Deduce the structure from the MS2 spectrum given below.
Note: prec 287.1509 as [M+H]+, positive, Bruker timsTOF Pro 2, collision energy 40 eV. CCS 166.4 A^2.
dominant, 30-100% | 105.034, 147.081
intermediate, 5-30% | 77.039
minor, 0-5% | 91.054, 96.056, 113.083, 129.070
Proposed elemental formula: C15H18N4O2. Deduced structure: O=C(NCCc1ncn[nH]1)C1(c2ccccc2)CCCO1. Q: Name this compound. 2-phenyl-N-[2-(1H-1,2,4-triazol-5-yl)ethyl]oxolane-2-carboxamide.
